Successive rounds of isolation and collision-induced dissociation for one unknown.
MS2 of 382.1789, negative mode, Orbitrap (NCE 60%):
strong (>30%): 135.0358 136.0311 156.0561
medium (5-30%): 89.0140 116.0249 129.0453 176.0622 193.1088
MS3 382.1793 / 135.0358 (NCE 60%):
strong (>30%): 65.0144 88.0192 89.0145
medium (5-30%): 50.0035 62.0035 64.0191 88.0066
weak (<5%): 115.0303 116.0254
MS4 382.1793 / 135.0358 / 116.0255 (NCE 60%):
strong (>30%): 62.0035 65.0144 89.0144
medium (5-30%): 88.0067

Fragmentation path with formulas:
C19H21FN7O-, minus C12H17N5O gives C7H4FN2-
Question: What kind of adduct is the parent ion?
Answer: [M-H]-
Question: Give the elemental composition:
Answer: C19H22FN7O
Question: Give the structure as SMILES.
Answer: n1c(C(=O)N(C)C)nc(N2CCC(Nc3ncc(C#N)cc3F)C2)c(C)c1C
